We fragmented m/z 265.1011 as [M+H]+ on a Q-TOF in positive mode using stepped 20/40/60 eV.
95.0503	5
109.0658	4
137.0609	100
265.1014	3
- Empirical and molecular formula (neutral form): C13H16N2O2S
- Which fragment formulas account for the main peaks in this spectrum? 137.0609 C8H9O2+; 109.0658 C7H9O+; 95.0503 C6H7O+
- Total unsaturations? 7
- What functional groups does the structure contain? amide; furan; thiazole
- Compound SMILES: Cc1csc(CNC(=O)c2c(C)oc(C)c2C)n1
